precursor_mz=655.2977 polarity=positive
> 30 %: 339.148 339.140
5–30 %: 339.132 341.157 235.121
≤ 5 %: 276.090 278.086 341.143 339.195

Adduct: [2M+Na]+
Formula: C16H20N4O3
Name: 6-hydroxy-N-[1-(5-methyl-1,2,4-oxadiazol-3-yl)cycloheptyl]pyridine-3-carboxamide
Smiles: Cc1nc(C2(NC(=O)c3ccc(O)nc3)CCCCCC2)no1
Instrument: Bruker timsTOF Pro 2
Collision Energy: 40 eV
Ccs: 261.4
